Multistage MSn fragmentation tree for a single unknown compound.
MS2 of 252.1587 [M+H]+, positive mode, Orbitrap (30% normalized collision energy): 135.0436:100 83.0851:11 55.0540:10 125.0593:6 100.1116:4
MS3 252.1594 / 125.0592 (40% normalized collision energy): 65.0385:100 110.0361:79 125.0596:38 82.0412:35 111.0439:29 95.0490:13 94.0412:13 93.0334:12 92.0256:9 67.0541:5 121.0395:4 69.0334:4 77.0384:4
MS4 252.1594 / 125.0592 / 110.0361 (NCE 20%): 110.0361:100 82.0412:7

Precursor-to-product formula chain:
C14H22NO3+, minus C7H13NO gives C7H9O2+, minus CH3 gives C6H6O2+
Formula: C14H21NO3
Smiles: COc1cccc(C(=O)NC(CO)CC(C)C)c1
Name: N-(1-hydroxy-4-methylpentan-2-yl)-3-methoxybenzamide
